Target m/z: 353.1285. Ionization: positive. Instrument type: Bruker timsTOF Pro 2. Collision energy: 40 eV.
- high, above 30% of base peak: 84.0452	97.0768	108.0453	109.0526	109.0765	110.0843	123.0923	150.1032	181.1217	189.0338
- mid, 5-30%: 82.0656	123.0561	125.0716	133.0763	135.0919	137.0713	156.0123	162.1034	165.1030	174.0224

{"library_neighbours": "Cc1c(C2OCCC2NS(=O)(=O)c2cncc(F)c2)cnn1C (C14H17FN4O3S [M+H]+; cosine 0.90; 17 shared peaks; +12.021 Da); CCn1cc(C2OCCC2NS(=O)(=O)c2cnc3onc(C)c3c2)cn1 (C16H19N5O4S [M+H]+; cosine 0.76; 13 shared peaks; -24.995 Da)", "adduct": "[M+H]+", "neutral_mass": "352.1205", "formula": "C15H20N4O4S", "fragments": "150.1032 C8H12N3+; 109.0765 C6H9N2+; 108.0453 C6H6NO+; 97.0768 C5H9N2+; 84.0452 C4H6NO+", "groups": "methoxy, sulfonamide, pyridine, pyrazole", "smiles": "COc1cncc(S(=O)(=O)NC2CCOC2c2cnn(C)c2C)c1", "name": "N-[(2R,3S)-2-(1,5-dimethyl-1H-pyrazol-4-yl)oxolan-3-yl]-5-methoxypyridine-3-sulfonamide"}
